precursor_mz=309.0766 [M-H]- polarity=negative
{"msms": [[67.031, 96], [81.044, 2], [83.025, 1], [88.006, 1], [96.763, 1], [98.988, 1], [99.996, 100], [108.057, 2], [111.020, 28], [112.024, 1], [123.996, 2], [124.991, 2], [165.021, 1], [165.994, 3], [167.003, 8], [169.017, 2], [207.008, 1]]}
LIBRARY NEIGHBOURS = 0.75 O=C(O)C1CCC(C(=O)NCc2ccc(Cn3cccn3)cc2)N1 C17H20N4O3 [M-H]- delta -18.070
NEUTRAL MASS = 310.0833
CANDIDATE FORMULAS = C13H15ClN4O3 (+2.0 ppm), C13H23ClO2S2 (+3.5 ppm), C7H17ClF2N4O5 (-5.4 ppm), C8H15FN6O4S (-6.7 ppm), C9H19N4O4PS (-8.3 ppm); 64 CHNOPSFCl formulas within 10 ppm
FORMULA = C13H15ClN4O3
FRAGMENTS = 167.003 C7H4ClN2O-; 111.020 C4H3N2O2-; 99.996 C4H3ClN-; 67.031 C3H3N2-
SMILES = CCn1cc(Cl)cc1C(=O)NCCn1cnc(C(=O)O)c1
INSTRUMENT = Bruker timsTOF Pro 2
COLLISION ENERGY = 60 eV
CCS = 172.7
